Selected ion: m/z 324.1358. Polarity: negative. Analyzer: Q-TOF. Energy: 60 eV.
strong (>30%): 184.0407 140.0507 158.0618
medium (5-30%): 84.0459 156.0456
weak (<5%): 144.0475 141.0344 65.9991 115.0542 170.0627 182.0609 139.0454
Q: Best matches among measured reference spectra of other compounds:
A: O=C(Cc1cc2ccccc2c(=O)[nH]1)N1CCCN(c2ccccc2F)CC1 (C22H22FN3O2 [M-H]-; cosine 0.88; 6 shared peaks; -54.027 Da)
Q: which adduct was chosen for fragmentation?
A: [M-H]-
Q: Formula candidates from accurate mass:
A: C18H19N3O3 (+1.3 ppm), C10H20F5N3O3 (+1.8 ppm), C14H23F3NO2P (+3.8 ppm), C11H16FN9O2 (+6.1 ppm), C12H24ClN3O5 (+8.1 ppm); 38 CHNOPSFCl formulas within 10 ppm
Q: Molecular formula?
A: C18H19N3O3
Q: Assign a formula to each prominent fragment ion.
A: 184.0407 C11H6NO2-, 158.0618 C10H8NO-, 156.0456 C10H6NO-, 144.0475 C9H6NO-, 140.0507 C10H6N-, 84.0459 C4H6NO-
Q: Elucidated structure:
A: O=C(Cc1cc2ccccc2c(=O)[nH]1)N1CC(N2CCCC2=O)C1
